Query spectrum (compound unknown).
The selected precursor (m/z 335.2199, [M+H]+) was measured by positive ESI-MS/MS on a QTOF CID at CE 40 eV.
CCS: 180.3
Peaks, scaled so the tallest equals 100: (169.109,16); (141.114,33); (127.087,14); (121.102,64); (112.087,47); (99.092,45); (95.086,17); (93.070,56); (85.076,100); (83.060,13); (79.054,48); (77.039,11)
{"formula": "C16H26N6O2", "smiles": "O=C(CCC1CCCCC1)N1CCN(C(=O)Cn2cnnn2)CC1"}
